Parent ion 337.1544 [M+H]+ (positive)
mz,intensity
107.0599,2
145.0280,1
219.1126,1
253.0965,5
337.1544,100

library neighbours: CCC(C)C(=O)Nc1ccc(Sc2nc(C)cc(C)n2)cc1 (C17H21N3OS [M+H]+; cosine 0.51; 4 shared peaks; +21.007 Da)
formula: C20H20N2O3
smiles: CC(C)CC(=O)Nc1ccc(NC(=O)c2cc3ccccc3o2)cc1
instrument: Orbitrap ID-X
collision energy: NCE 20
